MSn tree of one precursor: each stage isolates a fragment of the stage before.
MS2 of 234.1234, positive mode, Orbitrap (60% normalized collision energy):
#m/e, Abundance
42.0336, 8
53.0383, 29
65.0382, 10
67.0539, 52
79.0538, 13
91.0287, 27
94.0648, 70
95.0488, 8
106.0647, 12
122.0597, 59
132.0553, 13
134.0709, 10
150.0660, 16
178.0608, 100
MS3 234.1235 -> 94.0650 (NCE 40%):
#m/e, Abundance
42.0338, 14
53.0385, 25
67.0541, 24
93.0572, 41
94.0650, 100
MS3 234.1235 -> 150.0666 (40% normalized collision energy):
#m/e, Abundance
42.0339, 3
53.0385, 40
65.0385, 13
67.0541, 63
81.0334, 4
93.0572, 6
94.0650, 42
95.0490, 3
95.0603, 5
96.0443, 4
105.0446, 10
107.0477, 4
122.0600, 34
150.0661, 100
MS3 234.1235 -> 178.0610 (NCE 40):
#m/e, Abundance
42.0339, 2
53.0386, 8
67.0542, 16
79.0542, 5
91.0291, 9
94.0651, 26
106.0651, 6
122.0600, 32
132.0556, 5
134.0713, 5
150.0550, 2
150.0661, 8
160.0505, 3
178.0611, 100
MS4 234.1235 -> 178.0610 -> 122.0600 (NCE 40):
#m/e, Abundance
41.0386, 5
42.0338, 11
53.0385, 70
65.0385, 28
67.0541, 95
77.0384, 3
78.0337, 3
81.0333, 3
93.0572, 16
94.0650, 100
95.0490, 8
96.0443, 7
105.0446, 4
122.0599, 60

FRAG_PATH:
C12H16N3O2+ -(C5H8O)-> C7H8N3O+
C12H16N3O2+ -(C4H8)-> C8H8N3O2+ -(CN2O)-> C7H8NO+
Precursor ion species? [M+H]+
What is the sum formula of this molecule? C12H15N3O2
Write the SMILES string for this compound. CCC(C)n1ncc2c(C(=O)O)cc(C)nc21
